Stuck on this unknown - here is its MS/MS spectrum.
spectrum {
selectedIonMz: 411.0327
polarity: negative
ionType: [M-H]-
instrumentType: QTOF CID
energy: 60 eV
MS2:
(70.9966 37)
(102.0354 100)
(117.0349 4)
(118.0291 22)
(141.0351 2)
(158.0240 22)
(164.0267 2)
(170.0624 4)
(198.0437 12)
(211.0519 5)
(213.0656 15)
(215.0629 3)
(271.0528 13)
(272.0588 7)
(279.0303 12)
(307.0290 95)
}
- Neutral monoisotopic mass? 412.0397
- Formula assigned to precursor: C19H12ClN4O3S-
- Major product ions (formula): 158.0240 C9H4NO2-, 118.0291 C7H4NO-, 102.0354 C7H4N-
- m/z 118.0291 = C7H4NO-
- Neutral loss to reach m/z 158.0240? C10H8ClN3OS
- Which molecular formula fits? C19H13ClN4O3S
- Rings/DBs: 15
- Substructure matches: amide; benzene ring; furan; aryl chloride
- Proposed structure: O=C(Nc1cccc(Cl)c1)c1oc2ccccc2c1NC(=O)c1snnc1C
